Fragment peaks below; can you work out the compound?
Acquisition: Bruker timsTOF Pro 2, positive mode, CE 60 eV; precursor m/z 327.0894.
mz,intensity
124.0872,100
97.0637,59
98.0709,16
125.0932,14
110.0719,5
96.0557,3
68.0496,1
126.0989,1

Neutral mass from [M+H]+: 327.0894 - 1.0073 = 326.0821 Da.
At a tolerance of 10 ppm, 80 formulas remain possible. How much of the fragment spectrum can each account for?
C13H12F2N4O4 -1.6 ppm, 99%
C16H11FN4O3 +1.9 ppm, 99%
C13H16Cl2N6 +2.4 ppm, 99%
C14H13F3N4S +2.5 ppm, 99%
C12H10N10S +3.3 ppm, 99%
C14H13F3N4S and C13H16Cl2N6 tie on the fragments. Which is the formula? C14H13F3N4S (+2.5 ppm, RDBE 9).
Candidate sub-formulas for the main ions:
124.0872 C6H10N3+, loss of C8H4F3NS
110.0719 C5H8N3+, loss of C9H6F3NS
97.0637 C4H7N3+, loss of C10H7F3NS
96.0557 C4H6N3+, loss of C10H8F3NS
Structure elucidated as CCn1c(C)nnc1CSc1ccc(C#N)c(C(F)(F)F)c1; its formula is C14H13F3N4S.
